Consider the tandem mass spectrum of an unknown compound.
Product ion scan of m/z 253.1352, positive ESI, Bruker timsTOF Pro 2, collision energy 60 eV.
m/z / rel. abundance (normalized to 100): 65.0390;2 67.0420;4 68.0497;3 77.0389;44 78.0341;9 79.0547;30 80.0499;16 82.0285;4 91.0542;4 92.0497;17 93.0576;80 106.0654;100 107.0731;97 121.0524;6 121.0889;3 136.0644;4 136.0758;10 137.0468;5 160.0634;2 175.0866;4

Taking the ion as [M+H]+, the neutral mass is 253.1352 - 1.0073 = 252.1279 Da.
12 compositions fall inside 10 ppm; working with C13H17FN2O2 (+2.1 ppm; RDBE 6).
Top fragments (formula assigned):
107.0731 C7H9N+, loss of C6H9FNO2
106.0654 C7H8N+, loss of C6H10FNO2
93.0576 C6H7N+, loss of C7H11FNO2
92.0497 C6H6N+, loss of C7H12FNO2
77.0389 C6H5+, loss of C7H13FN2O2
Rough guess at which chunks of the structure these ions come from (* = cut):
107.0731 *c1cncc(CC)c1
106.0654 *c1cncc(CC)c1
93.0576 *Cc1cncc(*)c1
92.0497 *Cc1cncc(*)c1
The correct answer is [(2S,4S)-1-(5-ethylpyridine-3-carbonyl)-4-fluoropyrrolidin-2-yl]methanol, C13H17FN2O2, SMILES c1c(CC)cncc1C(=O)N1CC(F)CC1CO.
